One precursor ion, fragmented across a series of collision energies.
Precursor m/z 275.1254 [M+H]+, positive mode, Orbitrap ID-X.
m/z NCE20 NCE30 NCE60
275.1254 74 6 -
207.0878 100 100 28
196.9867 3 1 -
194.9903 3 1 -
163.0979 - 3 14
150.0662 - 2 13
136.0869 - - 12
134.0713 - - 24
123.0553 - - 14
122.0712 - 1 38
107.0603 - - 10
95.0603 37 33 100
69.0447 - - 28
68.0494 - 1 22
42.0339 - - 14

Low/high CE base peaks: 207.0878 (C9H11N4O2+) / 95.0603 (C5H7N2+).
FRAGMENTS: 207.0878 C9H11N4O2+; 163.0979 C8H11N4+; 95.0603 C5H7N2+; 69.0447 C3H5N2+
FORMULA: C12H14N6O2
SMILES: Cn1c(=O)c2c(ncn2CCn2cccn2)n(C)c1=O
